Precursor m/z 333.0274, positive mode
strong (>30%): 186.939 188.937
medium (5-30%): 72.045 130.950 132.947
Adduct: [M+H]+
Formula: C12H17BrN2O2S
Fragments: 72.045 C3H6NO+
Groups: amide, tertiary amine, morpholine, thiophene, aryl bromide
Smiles: CC(CN1CCOCC1)NC(=O)c1csc(Br)c1
Name: 5-bromo-N-[1-(morpholin-4-yl)propan-2-yl]thiophene-3-carboxamide
Instrument: Bruker timsTOF Pro 2
Collision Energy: 40 eV
Ccs: 163.4
